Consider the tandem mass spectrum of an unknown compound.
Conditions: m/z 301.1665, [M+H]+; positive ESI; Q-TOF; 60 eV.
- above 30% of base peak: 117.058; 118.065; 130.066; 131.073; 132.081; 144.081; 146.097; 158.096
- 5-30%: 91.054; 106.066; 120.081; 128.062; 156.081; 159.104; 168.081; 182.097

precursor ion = C16H21N4O2+
fragments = 146.097 C10H12N+; 144.081 C10H10N+; 132.081 C9H10N+
formula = C16H20N4O2
rdbe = 9
name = 2-{4-[(5-methyl-2,3,4,5-tetrahydro-1H-1-benzazepin-1-yl)methyl]-1H-1,2,3-triazol-1-yl}acetic acid
smiles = CC1CCCN(Cc2cn(CC(=O)O)nn2)c2ccccc21
